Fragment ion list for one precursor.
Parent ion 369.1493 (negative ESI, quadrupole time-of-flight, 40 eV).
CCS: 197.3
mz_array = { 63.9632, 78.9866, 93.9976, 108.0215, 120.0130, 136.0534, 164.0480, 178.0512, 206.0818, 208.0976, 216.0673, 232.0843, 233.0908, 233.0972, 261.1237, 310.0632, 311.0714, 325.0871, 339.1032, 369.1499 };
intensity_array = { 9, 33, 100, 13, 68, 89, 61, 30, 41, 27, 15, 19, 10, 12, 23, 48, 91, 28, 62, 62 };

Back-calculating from [M-H]-, 369.1493 + 1.0073 yields a neutral mass of 370.1566 Da.
Accurate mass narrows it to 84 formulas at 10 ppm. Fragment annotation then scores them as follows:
C17H26N2O5S +0.9 ppm, 100%
C15H28F2N2O2S2 +1.5 ppm, 93%
C19H23N4O2P +1.9 ppm, 82%
C10H21ClF2N10O +2.5 ppm, 93%
C11H27N6O4PS +3.7 ppm, 88%
On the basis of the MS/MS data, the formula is C17H26N2O5S (+0.9 ppm; 6 rings and double bonds).
Top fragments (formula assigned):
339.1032 C15H19N2O5S-, loss of C2H6
311.0714 C13H15N2O5S-, loss of C4H10
310.0632 C13H14N2O5S-, loss of C4H11
206.0818 C11H12NO3-, loss of C6H13NO2S
164.0480 C9H8O3-, loss of C8H17N2O2S
136.0534 C8H8O2-, loss of C9H17N2O3S
120.0130 C3H6NO2S-, loss of C14H19NO3
93.9976 CH4NO2S-, loss of C16H21NO3
78.9866 CH3O2S-, loss of C16H22N2O3
Cleavage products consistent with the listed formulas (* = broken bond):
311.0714 *Oc1ccc(O*)c(C(=O)N2CCC(NS(C)(=O)=O)CC2)c1
310.0632 *Oc1ccc(O*)c(C(=O)N2CCC(NS(C)(=O)=O)CC2)c1
206.0818 *N(*)C(=O)c1cc(OCC)ccc1OCC
93.9976 *NS(C)(=O)=O
Formula C17H26N2O5S - structure CCOc1ccc(OCC)cc1C(=O)N1CCC(NS(C)(=O)=O)CC1.
Remember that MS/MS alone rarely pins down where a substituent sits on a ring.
